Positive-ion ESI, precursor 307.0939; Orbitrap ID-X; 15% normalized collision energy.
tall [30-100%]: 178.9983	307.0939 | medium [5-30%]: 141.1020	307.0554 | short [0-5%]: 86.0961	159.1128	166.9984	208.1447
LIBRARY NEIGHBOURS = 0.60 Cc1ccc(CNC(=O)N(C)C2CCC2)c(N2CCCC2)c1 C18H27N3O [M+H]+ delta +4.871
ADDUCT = [M+H]+
CANDIDATE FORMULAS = C17H13F3O2 (-0.5 ppm), C11H21ClF2O3S (-0.6 ppm), C15H18N2OS2 (+1.9 ppm), C11H19Cl2F3N2 (-3.6 ppm); 34 CHNOPSFCl formulas within 5 ppm
FORMULA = C15H18N2OS2
PRECURSOR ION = C15H19N2OS2+
FRAGMENTS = 178.9983 C9H7S2+, 141.1020 C7H13N2O+
GROUPS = urea; thiophene
SMILES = O=C(NCc1cc(-c2ccsc2)cs1)NC1CCCC1
